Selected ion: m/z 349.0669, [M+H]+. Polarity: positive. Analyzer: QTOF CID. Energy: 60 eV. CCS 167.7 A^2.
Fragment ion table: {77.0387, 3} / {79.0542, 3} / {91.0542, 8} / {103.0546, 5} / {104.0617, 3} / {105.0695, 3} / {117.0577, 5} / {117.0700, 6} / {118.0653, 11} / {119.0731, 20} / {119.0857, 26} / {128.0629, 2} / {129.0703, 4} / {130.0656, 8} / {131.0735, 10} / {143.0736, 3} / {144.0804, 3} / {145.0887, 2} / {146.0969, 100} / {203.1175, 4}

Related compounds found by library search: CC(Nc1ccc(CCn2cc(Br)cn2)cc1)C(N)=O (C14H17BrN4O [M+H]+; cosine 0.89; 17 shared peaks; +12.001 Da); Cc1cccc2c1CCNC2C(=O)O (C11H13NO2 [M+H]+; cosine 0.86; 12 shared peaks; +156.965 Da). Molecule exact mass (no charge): 348.0586. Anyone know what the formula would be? C15H17BrN4O. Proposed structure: O=C1NCCC1Nc1ccc(CCn2cc(Br)cn2)cc1.
